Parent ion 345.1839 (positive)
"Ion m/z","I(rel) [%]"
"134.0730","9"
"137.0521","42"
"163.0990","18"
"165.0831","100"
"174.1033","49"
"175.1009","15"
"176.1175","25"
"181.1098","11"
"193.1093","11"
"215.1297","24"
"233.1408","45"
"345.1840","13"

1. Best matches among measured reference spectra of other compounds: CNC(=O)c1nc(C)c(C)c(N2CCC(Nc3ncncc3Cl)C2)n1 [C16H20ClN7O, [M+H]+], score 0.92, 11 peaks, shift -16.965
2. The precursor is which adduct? [M+H]+
3. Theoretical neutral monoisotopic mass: 344.1761
4. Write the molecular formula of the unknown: C17H21FN6O
5. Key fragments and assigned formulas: 233.1408 C12H17N4O+; 181.1098 C8H13N4O+; 176.1175 C10H14N3+; 165.0831 C9H10FN2+; 137.0521 C7H6FN2+
6. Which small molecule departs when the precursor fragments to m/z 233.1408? C5H5FN2
7. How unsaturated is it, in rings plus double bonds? 10
8. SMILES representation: CNC(=O)c1nc(C)c(C)c(N2CCC(Nc3ncccc3F)C2)n1
9. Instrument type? Bruker timsTOF Pro 2
10. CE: 40 eV
11. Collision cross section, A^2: 185.0
